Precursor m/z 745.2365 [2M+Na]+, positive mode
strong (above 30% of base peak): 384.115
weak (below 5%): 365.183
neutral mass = 361.1238
formula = C18H17F2N3O3
instrument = Bruker timsTOF Pro 2
collision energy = 40 eV
ccs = 256.7
